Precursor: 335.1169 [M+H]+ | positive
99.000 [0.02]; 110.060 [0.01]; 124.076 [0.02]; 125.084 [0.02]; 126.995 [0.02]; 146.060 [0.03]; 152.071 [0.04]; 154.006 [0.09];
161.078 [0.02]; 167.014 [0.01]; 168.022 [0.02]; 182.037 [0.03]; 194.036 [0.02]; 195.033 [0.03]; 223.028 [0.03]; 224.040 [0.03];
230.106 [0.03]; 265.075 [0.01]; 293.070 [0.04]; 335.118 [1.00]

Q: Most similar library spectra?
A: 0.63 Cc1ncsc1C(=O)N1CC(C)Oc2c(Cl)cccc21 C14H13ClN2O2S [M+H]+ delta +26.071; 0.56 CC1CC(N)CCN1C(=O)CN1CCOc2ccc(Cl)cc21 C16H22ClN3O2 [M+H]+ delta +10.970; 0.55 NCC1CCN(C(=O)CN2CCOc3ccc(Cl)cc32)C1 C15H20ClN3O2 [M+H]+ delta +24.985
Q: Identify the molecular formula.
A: C17H19ClN2O3
Q: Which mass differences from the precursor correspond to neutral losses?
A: C3H6 (propene) to 293.070
Q: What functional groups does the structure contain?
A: amide, benzene ring, aryl chloride
Q: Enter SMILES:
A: Cc1nc(C(C)C)oc1C(=O)N1CC(C)Oc2c(Cl)cccc21
Q: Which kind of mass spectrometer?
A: Bruker timsTOF Pro 2
Q: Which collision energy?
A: 20/40/60 eV combined
